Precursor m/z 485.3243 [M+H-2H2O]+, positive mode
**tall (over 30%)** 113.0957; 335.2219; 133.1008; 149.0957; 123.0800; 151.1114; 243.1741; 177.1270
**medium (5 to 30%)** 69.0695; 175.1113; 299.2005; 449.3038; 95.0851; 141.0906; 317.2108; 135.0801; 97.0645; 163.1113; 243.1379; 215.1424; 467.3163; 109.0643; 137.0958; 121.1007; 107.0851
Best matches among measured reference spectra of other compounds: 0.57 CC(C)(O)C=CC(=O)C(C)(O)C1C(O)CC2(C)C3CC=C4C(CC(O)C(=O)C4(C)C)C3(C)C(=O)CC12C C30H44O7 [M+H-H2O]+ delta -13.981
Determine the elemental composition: C30H48O7
Annotated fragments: 335.2219 C20H31O4+, 243.1741 C17H23O+, 177.1270 C12H17O+, 151.1114 C10H15O+, 149.0957 C10H13O+, 133.1008 C10H13+, 123.0800 C8H11O+, 113.0957 C7H13O+
Are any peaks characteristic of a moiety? 69.0695 = prenyl cation
What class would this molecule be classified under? Lipids and lipid-like molecules / Steroids and steroid derivatives
Output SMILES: CC(C)(O)CCC(=O)C(C)(O)C1C(O)CC2(C)C3CC=C4C(CC(O)C(O)C4(C)C)C3(C)C(=O)CC12C
What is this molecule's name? Cucurbitacin IIb
From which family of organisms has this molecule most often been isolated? Cucurbitaceae
Instrument: Orbitrap ID-X
Which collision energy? NCE 30%
